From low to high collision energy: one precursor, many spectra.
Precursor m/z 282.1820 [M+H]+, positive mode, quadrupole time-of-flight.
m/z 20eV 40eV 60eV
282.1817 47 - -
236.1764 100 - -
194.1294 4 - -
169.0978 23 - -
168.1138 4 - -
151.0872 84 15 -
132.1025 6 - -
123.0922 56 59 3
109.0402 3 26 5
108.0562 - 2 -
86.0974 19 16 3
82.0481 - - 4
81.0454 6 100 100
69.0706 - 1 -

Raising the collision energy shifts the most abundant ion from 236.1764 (C13H22N3O+) to 81.0454 (C4H5N2+).
Determine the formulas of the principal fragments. 236.1764 C13H22N3O+, 151.0872 C8H11N2O+, 123.0922 C7H11N2+, 109.0402 C5H5N2O+, 86.0974 C5H12N+, 81.0454 C4H5N2+
Which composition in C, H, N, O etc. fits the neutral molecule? C14H23N3O3
Structural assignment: CCC(C)C(NC(=O)Cc1ccn(C(C)C)n1)C(=O)O
